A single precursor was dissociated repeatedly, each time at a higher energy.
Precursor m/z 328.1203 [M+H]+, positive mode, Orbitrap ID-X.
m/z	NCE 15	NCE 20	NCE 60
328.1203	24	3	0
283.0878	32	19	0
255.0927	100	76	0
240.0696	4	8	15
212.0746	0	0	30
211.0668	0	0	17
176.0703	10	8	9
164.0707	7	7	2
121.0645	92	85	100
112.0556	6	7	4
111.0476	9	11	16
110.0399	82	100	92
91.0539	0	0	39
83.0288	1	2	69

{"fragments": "121.0645 C8H9O+, 91.0539 C7H7+", "formula": "C16H14FN5O2", "smiles": "COc1cccc(CNC(=O)c2nnn(-c3ccc(F)cc3)n2)c1"}
